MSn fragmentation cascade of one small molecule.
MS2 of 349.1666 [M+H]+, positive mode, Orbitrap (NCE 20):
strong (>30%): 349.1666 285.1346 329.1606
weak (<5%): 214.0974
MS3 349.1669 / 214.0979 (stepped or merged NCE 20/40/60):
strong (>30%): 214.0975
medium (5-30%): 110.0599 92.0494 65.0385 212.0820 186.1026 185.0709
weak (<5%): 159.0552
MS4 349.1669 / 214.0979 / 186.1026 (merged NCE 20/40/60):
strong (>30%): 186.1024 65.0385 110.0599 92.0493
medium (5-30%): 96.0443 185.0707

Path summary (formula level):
C17H22FN4O3+, minus C5H10FNO2 gives C12H12N3O+, minus CO gives C11H12N3+
- Suggest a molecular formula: C17H21FN4O3
- Identify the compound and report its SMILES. Cc1cccc(-c2noc(CC3CCN(C(=O)OCCF)CC3)n2)n1
